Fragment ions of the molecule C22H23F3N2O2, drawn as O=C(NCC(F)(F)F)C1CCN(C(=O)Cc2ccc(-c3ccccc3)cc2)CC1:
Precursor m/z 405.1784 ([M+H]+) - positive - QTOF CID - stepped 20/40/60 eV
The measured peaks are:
84.0810	183	C5H10N+
94.0658	44
112.0764	552	C6H10NO+
152.0630	73
165.0707	74
166.0763	41	C13H10+
167.0862	999
211.1054	488	C8H14F3N2O+
405.1792	974	C22H24F3N2O2+
CCS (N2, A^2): 201.2
